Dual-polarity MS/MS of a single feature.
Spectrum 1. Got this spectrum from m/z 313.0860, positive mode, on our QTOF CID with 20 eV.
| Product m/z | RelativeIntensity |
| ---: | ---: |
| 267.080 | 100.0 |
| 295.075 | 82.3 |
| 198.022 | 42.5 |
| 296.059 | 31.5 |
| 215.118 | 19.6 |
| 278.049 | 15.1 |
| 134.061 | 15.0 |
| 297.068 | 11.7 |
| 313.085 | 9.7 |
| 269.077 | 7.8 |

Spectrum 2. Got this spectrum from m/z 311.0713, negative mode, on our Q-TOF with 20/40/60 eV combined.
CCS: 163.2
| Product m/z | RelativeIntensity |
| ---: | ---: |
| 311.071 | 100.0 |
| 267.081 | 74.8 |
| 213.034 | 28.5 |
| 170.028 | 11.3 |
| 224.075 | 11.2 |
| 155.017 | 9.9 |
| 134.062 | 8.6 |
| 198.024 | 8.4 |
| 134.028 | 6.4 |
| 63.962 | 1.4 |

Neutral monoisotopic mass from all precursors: 312.0787 from 313.0860 as [M+H]+, 312.0786 from 311.0713 as [M-H]-.
- From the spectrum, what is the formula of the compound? C13H16N2O5S
- Assigned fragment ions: from the [M-H]- precursor, 267.081 C12H15N2O3S-; 224.075 C11H14NO2S-; 213.034 C8H9N2O3S-; 170.028 C7H8NO2S-; 155.017 C7H7O2S-
- Enter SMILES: Cc1ccc(S(=O)(=O)N2CCC(C(=O)O)C2)cc1C(N)=O
